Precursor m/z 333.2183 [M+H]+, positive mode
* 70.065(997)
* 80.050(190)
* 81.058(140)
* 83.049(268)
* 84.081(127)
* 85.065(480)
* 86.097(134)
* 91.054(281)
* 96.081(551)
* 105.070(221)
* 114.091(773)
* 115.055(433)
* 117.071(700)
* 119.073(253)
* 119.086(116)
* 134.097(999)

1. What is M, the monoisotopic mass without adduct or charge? 332.2100
2. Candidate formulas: C19H28N2O3 (+3.1 ppm), C12H25FN8O2 (+7.7 ppm), C24H28O (-9.0 ppm); 19 CHNOPSFCl formulas within 10 ppm
3. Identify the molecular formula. C19H28N2O3
4. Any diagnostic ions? 91.054 = benzyl/tropylium
5. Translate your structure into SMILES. Cc1ccccc1C1CN(C(=O)CNCC2CCCO2)C(C)CO1
6. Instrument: Bruker timsTOF Pro 2
7. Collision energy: 60 eV
8. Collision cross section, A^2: 177.9
